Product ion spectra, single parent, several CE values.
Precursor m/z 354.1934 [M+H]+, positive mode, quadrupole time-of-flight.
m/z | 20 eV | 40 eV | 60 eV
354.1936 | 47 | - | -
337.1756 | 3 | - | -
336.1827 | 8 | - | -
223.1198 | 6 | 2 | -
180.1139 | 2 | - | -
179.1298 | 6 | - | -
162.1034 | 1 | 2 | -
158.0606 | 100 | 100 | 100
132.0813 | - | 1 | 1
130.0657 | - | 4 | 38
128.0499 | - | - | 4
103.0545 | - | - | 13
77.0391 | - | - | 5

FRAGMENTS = 158.0606 C10H8NO+, 130.0657 C9H8N+
FORMULA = C19H23N5O2
SMILES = c1c(C(=O)NCC2CC(c3nncn3C)CC2O)c2ccccc2n1C
